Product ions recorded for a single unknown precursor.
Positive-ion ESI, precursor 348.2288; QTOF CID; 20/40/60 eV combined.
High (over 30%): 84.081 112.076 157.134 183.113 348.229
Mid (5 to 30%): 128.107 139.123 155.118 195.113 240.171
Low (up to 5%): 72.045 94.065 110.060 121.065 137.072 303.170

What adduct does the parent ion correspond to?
[M+H]+
Neutral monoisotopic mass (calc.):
347.2209
Notable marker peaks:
84.081 = tetrahydropyridinium (piperidine type)
What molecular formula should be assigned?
C19H29N3O3
Resolved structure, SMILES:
CCNC(=O)C1CCCN(C(=O)NC(C)COc2cccc(C)c2)C1
